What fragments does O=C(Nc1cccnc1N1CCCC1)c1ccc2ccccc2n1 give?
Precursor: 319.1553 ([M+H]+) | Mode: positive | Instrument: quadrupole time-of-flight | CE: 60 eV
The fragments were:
strong (>30%): 128.050 148.051 130.066 120.056
medium (5-30%): 136.051 188.083 101.039 190.098
CCS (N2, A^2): 177.1
